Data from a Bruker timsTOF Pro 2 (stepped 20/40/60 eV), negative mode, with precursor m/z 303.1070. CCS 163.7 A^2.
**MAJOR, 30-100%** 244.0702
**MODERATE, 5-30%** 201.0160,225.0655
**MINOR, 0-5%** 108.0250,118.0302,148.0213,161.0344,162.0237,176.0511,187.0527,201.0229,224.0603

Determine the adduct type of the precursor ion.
[M-H]-
Enter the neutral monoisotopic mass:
304.1147
Provide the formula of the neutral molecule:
C12H15F3N4O2
Fragment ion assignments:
244.0702 C10H9F3N3O-, 225.0655 C11H8F3N2-
Translate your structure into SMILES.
NC(=O)CC1(O)CCCN(c2ccc(C(F)(F)F)nn2)C1
